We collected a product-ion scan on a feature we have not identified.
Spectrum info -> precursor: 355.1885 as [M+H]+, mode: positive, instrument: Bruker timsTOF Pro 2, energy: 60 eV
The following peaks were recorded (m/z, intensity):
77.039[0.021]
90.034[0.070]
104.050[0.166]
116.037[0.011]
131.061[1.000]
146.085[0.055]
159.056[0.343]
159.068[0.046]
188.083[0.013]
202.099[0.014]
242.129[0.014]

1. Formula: C18H22N6O2
2. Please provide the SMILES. Cc1nc2cc(C(=O)N3CCC(c4nc(N(C)C)no4)CC3)ccc2[nH]1
3. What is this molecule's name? N,N-dimethyl-5-[1-(2-methyl-1H-1,3-benzodiazole-5-carbonyl)piperidin-4-yl]-1,2,4-oxadiazol-3-amine
